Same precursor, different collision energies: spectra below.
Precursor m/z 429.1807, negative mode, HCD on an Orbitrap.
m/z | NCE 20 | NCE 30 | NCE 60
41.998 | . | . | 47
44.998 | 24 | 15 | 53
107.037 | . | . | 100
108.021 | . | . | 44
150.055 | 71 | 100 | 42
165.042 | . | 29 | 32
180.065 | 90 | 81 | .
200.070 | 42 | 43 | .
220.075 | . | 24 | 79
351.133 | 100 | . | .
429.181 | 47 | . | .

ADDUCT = [M-H]-
FRAGMENTS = 220.075 C15H10NO-, 200.070 C12H10NO2-, 180.065 C9H10NO3-, 165.042 C8H7NO3-, 150.055 C8H8NO2-, 108.021 C6H4O2-, 41.998 CNO-
FORMULA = C26H26N2O4
SMILES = COc1ccc(OCC(=O)NCC(c2ccc(OC)cc2)c2c[nH]c3ccccc23)cc1
